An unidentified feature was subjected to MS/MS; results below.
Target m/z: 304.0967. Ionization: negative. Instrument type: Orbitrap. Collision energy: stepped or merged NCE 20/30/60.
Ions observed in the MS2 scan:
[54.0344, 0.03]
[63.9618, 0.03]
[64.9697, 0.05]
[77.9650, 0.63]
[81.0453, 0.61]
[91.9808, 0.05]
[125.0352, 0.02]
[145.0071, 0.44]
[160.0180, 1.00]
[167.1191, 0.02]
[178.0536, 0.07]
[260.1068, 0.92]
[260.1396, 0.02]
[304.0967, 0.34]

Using [M-H]-, the arithmetic 304.0967 + 1.0073 gives 305.1040 Da for M.
The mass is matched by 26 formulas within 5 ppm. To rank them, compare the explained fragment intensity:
C11H19N3O5S -1.9 ppm, 99%
C12H12FN7O2 +1.1 ppm, 68%
C9H13F2N7O3 -2.7 ppm, 68%
For C11H19N3O5S, m/z 77.9650 corresponds to NO2S-; C12H12FN7O2 offers no such fragment.
C11H19N3O5S explains the most fragment signal, so it is taken as the formula (-1.9 ppm, 4 rings plus double bonds).
Consistent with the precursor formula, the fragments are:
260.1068 C10H18N3O3S-, loss of carbon dioxide (CO2)
160.0180 C4H6N3O2S-, loss of C7H12O3
145.0071 C4H5N2O2S-, loss of C7H13NO3
81.0453 C4H5N2-, loss of C7H13NO5S
77.9650 NO2S-, loss of C11H18N2O3
Parts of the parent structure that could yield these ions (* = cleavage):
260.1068 *Cn1cc(S(=O)(=O)NCC(C)(O)C(C)C)cn1
145.0071 *Cn1cc(S(*)(=O)=O)cn1
81.0453 *Cn1cc(*)cn1
77.9650 *NS(*)(=O)=O
In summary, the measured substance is CC(C)C(C)(O)CNS(=O)(=O)c1cnn(CC(=O)O)c1, of composition C11H19N3O5S.
